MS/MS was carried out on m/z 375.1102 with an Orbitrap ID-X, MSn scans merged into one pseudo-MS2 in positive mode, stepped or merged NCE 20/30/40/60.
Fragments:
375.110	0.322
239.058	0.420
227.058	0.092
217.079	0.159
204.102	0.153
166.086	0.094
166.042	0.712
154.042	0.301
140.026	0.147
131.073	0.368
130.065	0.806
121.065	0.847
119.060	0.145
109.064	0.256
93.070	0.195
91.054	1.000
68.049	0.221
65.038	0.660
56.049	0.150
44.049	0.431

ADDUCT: [M+H]+
FORMULA: C19H19ClN2O4
SMILES: Cc1ccccc1OCC(=O)NCC1CN(c2cccc(Cl)c2)C(=O)O1
